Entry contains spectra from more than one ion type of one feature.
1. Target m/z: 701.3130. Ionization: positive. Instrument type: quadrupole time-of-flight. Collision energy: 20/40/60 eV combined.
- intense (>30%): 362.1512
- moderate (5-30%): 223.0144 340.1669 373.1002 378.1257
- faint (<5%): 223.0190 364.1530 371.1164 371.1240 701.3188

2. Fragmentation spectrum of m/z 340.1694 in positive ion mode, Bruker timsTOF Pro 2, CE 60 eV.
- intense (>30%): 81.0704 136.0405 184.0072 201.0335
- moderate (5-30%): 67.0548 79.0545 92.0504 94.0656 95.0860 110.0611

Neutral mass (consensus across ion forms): 339.1619 from 701.3130 as [2M+Na]+, 339.1621 from 340.1694 as [M+H]+
Question: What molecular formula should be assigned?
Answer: C16H25N3O3S
Question: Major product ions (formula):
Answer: from the [M+H]+ precursor, 184.0072 C7H6NO3S+; 92.0504 C6H6N+; 81.0704 C6H9+; 79.0545 C6H7+; 67.0548 C5H7+
Question: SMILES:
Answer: Cc1[nH]c(C(=O)N2CCCC2C2CCCC2)c(C)c1S(N)(=O)=O
